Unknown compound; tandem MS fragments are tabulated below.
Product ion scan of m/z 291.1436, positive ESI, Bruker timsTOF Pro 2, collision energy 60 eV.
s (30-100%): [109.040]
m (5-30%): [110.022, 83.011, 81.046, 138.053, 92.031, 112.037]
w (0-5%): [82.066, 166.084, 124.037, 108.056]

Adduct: [M+H]+
Formula: C12H17F3N4O
Smiles: Cn1cnc(C(=O)NC2CCN(CC(F)(F)F)CC2)c1
Name: 1-methyl-N-[1-(2,2,2-trifluoroethyl)piperidin-4-yl]-1H-imidazole-4-carboxamide
